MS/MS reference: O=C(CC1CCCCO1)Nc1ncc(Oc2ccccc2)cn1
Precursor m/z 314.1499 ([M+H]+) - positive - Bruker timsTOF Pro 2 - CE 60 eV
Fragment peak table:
Large	85.066 [C5H9O+]; 91.055 [C7H7+]; 95.048 [C6H7O+]; 146.060; 188.082 [C10H10N3O+]
Medium	77.040 [C6H5+]; 116.050; 171.056 [C10H7N2O+]
CCS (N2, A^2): 178.1
